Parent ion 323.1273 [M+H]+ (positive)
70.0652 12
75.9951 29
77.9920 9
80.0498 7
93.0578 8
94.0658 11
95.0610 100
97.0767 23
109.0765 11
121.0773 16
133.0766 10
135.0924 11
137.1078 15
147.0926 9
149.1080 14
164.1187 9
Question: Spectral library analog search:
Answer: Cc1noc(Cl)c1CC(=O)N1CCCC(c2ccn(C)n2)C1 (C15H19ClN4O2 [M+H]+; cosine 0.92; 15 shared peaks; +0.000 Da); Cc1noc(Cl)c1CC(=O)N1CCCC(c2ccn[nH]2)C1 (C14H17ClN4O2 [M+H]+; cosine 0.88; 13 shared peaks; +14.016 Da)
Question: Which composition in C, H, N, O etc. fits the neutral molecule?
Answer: C15H19ClN4O2
Question: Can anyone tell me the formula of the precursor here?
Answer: C15H20ClN4O2+
Question: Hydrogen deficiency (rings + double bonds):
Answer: 8
Question: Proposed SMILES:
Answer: Cc1cc(C2CCCN(C(=O)Cc3c(C)noc3Cl)C2)[nH]n1
Question: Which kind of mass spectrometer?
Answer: Bruker timsTOF Pro 2
Question: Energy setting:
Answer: 60 eV
Question: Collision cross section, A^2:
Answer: 166.6
